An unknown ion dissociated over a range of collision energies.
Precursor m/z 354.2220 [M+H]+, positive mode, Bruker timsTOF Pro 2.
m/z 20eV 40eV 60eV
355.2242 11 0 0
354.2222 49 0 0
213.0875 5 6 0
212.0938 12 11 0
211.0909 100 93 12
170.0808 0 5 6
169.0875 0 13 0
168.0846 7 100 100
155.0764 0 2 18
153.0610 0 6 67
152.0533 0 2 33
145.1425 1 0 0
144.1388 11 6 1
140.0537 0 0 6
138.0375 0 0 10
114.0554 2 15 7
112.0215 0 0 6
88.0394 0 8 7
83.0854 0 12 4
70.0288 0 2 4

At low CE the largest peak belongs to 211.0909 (C10H15N2OS+); by high CE, 168.0846 (C9H14NS+) is largest.
{"fragments": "211.0909 C10H15N2OS+, 168.0846 C9H14NS+, 155.0764 C8H13NS+, 153.0610 C8H11NS+, 152.0533 C8H10NS+, 144.1388 C8H18NO+, 138.0375 C7H8NS+, 114.0554 C5H8NO2+", "formula": "C18H31N3O2S", "smiles": "CC(C)CC1COCCN1C(=O)NCCc1nc(C(C)(C)C)cs1"}
